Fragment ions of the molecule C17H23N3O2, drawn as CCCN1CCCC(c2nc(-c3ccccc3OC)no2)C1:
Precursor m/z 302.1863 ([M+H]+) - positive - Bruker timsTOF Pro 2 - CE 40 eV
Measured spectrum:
[84.0810 54.8] [86.0966 22.2] [98.0966 20.5] [112.0760 8.2] [112.1124 10.7] [120.0451 4.7] [126.1283 100.0] [154.1229 25.8] [161.0717 4.0]
